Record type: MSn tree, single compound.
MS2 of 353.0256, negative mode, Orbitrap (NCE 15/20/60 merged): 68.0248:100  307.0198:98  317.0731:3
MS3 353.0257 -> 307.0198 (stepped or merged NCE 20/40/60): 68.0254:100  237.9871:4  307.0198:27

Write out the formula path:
C13H14BrN4O3- -(CH2O2)-> C12H12BrN4O-
Ionized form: [M+HCOO]-. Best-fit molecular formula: C12H13BrN4O. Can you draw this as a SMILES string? CC(CC(=O)Nc1ccc(Br)cc1)n1cncn1.
